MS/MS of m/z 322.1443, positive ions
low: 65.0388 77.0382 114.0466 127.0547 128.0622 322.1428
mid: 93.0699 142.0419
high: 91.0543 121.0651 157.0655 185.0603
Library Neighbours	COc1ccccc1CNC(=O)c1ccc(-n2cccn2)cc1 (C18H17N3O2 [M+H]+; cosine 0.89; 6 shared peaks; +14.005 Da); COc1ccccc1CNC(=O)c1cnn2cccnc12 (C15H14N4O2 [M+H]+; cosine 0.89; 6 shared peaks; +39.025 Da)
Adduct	[M+H]+
Candidate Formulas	C15H22F3NOS (-1.2 ppm), C20H19NO3 (+1.7 ppm), C18H21F2NS (+2.3 ppm); 38 CHNOPSFCl formulas within 10 ppm
Formula	C20H19NO3
Precursor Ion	C20H20NO3+
Fragments	185.0603 C12H9O2+, 157.0655 C11H9O+, 142.0419 C10H6O+, 121.0651 C8H9O+, 91.0543 C7H7+
Smiles	COc1ccc2cc(C(=O)NCc3ccccc3OC)ccc2c1
Instrument	Bruker timsTOF Pro 2
Collision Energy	stepped 20/40/60 eV
Ccs	180.0
